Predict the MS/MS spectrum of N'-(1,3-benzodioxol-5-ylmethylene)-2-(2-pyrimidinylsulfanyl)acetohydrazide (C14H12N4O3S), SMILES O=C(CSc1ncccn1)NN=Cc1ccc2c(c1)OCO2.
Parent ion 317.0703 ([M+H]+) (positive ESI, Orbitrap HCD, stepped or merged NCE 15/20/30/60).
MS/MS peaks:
98.0056 90
113.0166 65 C4H5N2S+
125.0166 716 C5H5N2S+
153.0116 999 C6H5N2OS+
165.0659 22 C8H9N2O2+
317.0703 89 C14H13N4O3S+
